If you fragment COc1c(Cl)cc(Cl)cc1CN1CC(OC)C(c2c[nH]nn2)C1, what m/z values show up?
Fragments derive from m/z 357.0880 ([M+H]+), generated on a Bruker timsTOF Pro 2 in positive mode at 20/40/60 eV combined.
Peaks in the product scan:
strong (>30%): 357.0884 [C15H19Cl2N4O2+] 158.9769 [C7H5Cl2+] 188.9875 [C8H7Cl2O+] 125.0154 [C7H6Cl+]
medium (5-30%): 122.9998 [C7H4Cl+] 108.0684 [C6H8N2+] 80.0495 [C5H6N+] 112.0760 [C6H10NO+] 160.9924 [C7H7Cl2+] 124.0072 [C7H5Cl+] 89.0385 98.9998
weak (<5%): 153.0106 [C8H6ClO+]
